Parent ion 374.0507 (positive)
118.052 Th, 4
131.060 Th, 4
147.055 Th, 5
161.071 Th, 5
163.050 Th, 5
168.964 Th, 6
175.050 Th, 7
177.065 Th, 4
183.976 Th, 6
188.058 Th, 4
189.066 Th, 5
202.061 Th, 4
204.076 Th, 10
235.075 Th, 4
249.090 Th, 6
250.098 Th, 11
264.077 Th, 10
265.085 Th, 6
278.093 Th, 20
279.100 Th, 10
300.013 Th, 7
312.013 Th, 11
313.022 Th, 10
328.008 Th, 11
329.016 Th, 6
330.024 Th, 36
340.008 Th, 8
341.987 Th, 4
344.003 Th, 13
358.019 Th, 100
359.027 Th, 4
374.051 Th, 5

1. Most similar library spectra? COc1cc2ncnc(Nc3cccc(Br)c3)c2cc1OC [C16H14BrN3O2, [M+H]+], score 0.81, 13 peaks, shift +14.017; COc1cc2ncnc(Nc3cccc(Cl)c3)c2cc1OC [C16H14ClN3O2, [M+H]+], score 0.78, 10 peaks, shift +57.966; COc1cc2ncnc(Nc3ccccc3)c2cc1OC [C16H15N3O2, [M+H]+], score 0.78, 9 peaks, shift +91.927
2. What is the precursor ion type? [M+H]+
3. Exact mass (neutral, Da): 373.0426
4. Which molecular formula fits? C17H16BrN3O2
5. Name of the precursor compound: EBE-A22
6. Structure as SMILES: COc1cc2ncnc(N(C)c3cccc(Br)c3)c2cc1OC
7. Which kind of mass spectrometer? Orbitrap ID-X
8. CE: 60% (normalized)
